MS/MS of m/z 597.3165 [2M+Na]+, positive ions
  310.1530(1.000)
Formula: C16H21N3O2
Fragments: 310.1530 C16H21N3NaO2+
Rdbe: 8
Instrument: Bruker timsTOF Pro 2
Collision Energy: 40 eV
Ccs: 243.9
